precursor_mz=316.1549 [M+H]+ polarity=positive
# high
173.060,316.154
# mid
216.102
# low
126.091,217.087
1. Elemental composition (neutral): C18H21NO4
2. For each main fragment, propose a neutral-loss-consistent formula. 216.102 C13H14NO2+; 173.060 C11H9O2+
3. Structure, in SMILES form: Cc1c(C(=O)N2CCOC3COCCC32)oc2c(C)cccc12
4. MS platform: Bruker timsTOF Pro 2
5. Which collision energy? 20 eV
6. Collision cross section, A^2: 172.1
